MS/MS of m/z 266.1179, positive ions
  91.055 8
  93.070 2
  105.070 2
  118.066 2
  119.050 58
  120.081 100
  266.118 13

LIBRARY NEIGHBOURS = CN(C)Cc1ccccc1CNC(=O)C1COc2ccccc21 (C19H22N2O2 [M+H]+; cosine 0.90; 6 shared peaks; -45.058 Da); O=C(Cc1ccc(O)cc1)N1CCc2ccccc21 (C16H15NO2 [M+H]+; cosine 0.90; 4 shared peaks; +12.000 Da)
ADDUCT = [M+H-H2O]+
FORMULA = C17H17NO3
FRAGMENTS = 120.081 C8H10N+, 119.050 C8H7O+, 91.055 C7H7+
GROUPS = amide; alcohol; benzene ring
SMILES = O=C(NCc1ccccc1CO)C1COc2ccccc21
INSTRUMENT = Bruker timsTOF Pro 2
COLLISION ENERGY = 20 eV
CCS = 160.1
